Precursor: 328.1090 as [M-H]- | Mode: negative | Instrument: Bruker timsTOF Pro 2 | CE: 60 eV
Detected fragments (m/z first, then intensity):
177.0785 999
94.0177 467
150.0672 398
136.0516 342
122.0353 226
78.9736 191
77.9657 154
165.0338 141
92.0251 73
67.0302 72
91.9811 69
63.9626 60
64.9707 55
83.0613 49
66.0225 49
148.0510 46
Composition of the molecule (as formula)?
C12H19N5O4S
Proposed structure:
O=C(c1cn[nH]c1)N1CCN(S(=O)(=O)N2CCOCC2)CC1
